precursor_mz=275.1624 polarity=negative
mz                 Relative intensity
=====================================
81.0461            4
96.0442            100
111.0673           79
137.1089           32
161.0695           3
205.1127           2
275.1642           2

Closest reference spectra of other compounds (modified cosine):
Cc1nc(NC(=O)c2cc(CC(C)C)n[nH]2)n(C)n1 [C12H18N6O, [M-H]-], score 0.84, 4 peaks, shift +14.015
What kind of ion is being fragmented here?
[M-H]-
Monoisotopic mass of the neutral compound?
276.1699
Formula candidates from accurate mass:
C13H20N6O (-0.7 ppm), C15H23F3O (-1.5 ppm), C10H21FN6O2 (-4.8 ppm); 12 CHNOPSFCl formulas within 10 ppm
Determine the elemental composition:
C13H20N6O
Q: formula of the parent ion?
C13H19N6O-
Determine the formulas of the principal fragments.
137.1089 C8H13N2-; 111.0673 C4H7N4-; 81.0461 C4H5N2-
Anyone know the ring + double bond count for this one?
7
Output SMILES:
n1(CC(C)C)ncc(C(=O)Nc2nc(C)nn2C)c1C
MS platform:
Bruker timsTOF Pro 2
CE:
40 eV
CCS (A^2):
175.2
